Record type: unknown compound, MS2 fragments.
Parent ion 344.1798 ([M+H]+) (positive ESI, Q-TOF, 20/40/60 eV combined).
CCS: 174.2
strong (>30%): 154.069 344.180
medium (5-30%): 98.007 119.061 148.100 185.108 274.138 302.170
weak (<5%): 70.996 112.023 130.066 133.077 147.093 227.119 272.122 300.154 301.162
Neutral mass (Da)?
343.1718
Precursor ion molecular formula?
C19H26N3OS+
Base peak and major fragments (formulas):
302.170 C17H24N3S+; 274.138 C15H20N3S+; 272.122 C15H18N3S+; 185.108 C12H13N2+; 154.069 C8H12NS+; 148.100 C9H12N2+; 119.061 C7H7N2+; 98.007 C4H4NS+
Give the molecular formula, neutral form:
C19H25N3OS
Identify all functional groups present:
amide, aniline nitrogen, benzene ring, thiazole
What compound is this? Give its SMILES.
CC(=O)N1CCCN(Cc2csc(C(C)(C)C)n2)c2ccccc21
